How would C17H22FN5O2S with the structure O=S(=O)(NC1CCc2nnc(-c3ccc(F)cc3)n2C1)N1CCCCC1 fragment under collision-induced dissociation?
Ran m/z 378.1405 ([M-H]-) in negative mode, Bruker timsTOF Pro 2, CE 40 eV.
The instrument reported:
dominant (> 30 %):
163.055, 378.142 [C17H21FN5O2S-]
intermediate (5–30 %):
63.963 [O2S-], 77.966 [NO2S-], 78.973 [HNO2S-], 148.043 [C5H10NO2S-], 175.055, 176.063 [C9H7FN3-], 188.063 [C10H7FN3-], 202.079 [C11H9FN3-], 229.091 [C12H10FN4-], 231.105 [C12H12FN4-], 276.049
minor (≤ 5 %):
79.981 [H2NO2S-], 94.992 [H3N2O2S-], 215.073 [C11H8FN4-]
CCS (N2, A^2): 187.8
